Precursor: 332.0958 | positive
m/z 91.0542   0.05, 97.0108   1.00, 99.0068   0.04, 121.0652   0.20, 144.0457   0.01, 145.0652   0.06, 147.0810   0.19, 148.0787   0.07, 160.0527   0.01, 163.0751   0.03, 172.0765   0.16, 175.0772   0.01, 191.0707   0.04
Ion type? [M+H]+. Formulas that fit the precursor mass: C17H17NO4S (+2.1 ppm), C13H16F2N3O3P (-3.7 ppm), C16H20Cl2FNO (-6.3 ppm), C15H16F3NO2S (+9.5 ppm), C10H9F4N9 (-9.6 ppm); 69 CHNOPSFCl formulas within 10 ppm. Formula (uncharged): C17H17NO4S. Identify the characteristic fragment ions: 91.0542 = benzyl/tropylium. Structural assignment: COc1ccc(C2C(C(=O)O)CC(=O)N2Cc2ccsc2)cc1. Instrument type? Bruker timsTOF Pro 2. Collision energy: 40 eV. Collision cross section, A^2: 174.7.
